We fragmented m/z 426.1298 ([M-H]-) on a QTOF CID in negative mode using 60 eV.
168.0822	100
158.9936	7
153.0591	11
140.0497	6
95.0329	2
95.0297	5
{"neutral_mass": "427.1366", "formula": "C22H22FN3O3S", "precursor_ion": "C22H21FN3O3S-", "smiles": "c1cc(F)ccc1S(=O)(=O)N(C)CC(=O)N1CC=C(c2c[nH]c3ccccc23)CC1"}
